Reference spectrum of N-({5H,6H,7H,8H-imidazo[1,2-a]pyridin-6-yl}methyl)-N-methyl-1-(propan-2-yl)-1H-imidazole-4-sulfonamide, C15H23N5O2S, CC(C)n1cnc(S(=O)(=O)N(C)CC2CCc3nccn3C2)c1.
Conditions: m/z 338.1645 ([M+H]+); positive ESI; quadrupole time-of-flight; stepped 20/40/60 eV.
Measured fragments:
mass/charge	82.0529	95.0607	107.0607	121.0765	135.0920	136.0967	173.0385	338.1653
INTENSITY	0.12	0.08	0.05	0.45	0.07	0.05	0.10	1.00
assignment	C4H6N2+	C5H7N2+	C6H7N2+	C7H9N2+	C8H11N2+	-	-	C15H24N5O2S+
CCS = 179.3
